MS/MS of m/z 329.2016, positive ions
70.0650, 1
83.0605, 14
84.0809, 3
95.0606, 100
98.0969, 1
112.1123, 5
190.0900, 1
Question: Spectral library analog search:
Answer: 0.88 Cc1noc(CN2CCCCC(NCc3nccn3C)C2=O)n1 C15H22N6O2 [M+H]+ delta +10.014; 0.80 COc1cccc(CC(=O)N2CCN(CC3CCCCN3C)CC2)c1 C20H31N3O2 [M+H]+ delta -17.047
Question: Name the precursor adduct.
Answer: [M+H]+
Question: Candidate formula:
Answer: C15H28N4O2S
Question: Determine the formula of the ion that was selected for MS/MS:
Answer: C15H29N4O2S+
Question: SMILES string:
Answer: CCC1CN(S(=O)(=O)C(C)C)CCC1NCc1nccn1C
Question: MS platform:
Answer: Bruker timsTOF Pro 2
Question: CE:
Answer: 40 eV
Question: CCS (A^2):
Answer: 174.3
